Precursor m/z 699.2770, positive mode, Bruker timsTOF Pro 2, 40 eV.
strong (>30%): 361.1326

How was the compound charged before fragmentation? [2M+Na]+. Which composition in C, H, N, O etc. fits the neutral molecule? C20H19FN2O2. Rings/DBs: 12.
